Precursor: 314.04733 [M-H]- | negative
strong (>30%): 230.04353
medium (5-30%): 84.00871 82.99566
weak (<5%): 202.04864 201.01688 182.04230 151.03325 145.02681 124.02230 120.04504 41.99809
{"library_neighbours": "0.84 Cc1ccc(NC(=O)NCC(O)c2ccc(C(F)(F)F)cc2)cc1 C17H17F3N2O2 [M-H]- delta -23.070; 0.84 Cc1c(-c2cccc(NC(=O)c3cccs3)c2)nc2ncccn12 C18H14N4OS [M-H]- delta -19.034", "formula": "C14H12F3NO2S", "smiles": "O=C(NCC(O)c1cccs1)c1cccc(C(F)(F)F)c1", "instrument": "Orbitrap ID-X", "collision_energy": "NCE 30"}
